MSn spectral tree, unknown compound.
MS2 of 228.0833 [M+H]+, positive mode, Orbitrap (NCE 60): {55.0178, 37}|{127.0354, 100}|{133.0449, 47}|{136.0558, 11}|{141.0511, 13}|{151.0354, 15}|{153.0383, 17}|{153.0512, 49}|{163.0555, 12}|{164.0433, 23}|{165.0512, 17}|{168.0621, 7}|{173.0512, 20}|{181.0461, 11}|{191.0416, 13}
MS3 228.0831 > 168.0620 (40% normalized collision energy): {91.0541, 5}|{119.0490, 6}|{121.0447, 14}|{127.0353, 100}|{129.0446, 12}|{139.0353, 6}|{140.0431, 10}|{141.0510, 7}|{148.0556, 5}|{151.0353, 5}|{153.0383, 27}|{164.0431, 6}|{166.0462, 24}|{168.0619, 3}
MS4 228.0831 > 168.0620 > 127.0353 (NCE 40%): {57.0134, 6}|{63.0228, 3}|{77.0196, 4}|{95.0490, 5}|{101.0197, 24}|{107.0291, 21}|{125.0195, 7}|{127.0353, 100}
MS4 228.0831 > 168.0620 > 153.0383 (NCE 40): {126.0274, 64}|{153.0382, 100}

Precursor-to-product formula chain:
C11H12F2NO2+ -(C2H4O2)-> C9H8F2N+ -(C2H3N)-> C7H5F2+
C11H12F2NO2+ -(C2H4O2)-> C9H8F2N+ -(CH3)-> C8H5F2N+
- Candidate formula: C11H11F2NO2
- Name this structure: (3S,4R)-4-(2,4-DIFLUOROPHENYL)PYRROLIDINE-3-CARBOXYLIC ACID
- What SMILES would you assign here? O=C(O)C1CNCC1c1ccc(F)cc1F
